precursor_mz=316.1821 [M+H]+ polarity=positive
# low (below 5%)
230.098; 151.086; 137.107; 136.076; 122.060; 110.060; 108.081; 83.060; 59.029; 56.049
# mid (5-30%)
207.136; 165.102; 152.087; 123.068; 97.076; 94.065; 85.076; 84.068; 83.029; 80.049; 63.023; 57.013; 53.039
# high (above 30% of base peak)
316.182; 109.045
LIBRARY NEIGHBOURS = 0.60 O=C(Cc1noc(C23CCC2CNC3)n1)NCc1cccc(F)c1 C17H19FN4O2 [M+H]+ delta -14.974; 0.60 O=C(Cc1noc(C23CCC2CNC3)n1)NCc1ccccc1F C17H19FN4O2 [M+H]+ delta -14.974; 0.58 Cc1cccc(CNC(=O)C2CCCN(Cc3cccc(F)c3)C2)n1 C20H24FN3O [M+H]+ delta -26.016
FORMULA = C18H22FN3O
FRAGMENTS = 165.102 C9H13N2O+; 152.087 C9H11FN+; 123.068 C7H9NO+; 109.045 C7H6F+; 94.065 C6H8N+; 85.076 C4H9N2+; 84.068 C4H8N2+; 80.049 C5H6N+
DIAGNOSTIC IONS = 109.045 = fluorobenzyl
SMILES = Cn1ccc(CN2CCN(Cc3cccc(F)c3)CC2)cc1=O
INSTRUMENT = Orbitrap ID-X, MSn scans merged into one pseudo-MS2
COLLISION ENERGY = stepped or merged NCE 20/40/45/60
